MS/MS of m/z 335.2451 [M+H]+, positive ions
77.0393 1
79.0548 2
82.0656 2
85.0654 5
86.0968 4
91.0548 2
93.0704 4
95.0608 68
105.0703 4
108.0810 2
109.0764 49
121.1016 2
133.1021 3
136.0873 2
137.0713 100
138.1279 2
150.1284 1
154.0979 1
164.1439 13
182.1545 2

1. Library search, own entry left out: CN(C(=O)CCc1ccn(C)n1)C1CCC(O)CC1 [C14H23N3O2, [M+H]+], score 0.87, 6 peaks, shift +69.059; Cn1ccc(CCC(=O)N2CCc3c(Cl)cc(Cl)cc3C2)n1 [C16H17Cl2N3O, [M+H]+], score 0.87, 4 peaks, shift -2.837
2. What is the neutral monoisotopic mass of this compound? 334.2369
3. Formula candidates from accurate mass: C18H30N4O2 (+2.8 ppm), C11H27FN10O (+7.4 ppm), C13H28F2N8 (-8.0 ppm), C23H30N2 (-9.2 ppm); 12 CHNOPSFCl formulas within 10 ppm
4. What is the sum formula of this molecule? C18H30N4O2
5. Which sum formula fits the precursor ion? C18H31N4O2+
6. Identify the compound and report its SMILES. CC(C)C1N(C)CC12CC(O)C(NC(=O)CCc1ccn(C)n1)C2
7. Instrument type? Bruker timsTOF Pro 2
8. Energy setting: 40 eV
9. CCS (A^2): 185.1
